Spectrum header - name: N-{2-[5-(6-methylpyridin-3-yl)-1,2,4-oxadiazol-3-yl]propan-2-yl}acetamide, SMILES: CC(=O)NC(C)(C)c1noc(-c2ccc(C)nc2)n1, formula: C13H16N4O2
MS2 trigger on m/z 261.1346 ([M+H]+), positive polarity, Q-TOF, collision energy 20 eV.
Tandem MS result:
<peaks>
• 92.0504 → 6 (C6H6N+),
• 100.0762 → 4 (C5H10NO+),
• 120.0448 → 44,
• 162.0667 → 15 (C8H8N3O+),
• 202.0979 → 100 (C11H12N3O+),
• 219.1246 → 18 (C11H15N4O+),
• 261.1354 → 4 (C13H17N4O2+)
</peaks>
